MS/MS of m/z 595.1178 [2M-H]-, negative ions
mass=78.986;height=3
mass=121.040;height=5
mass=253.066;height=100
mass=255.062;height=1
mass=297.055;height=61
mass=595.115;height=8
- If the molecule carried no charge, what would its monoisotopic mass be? 298.0623
- Chemical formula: C12H14N2O5S
- Ion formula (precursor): C24H27N4O10S2-
- Top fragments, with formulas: 121.040 C6H5N2O-
- From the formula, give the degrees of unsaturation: 7
- Give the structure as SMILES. S1(=O)(=O)CCC(C)(NC(=O)c2cccc(C(=O)O)n2)C1
- Instrument: Bruker timsTOF Pro 2
- Which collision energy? 20/40/60 eV combined
- CCS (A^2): 234.8
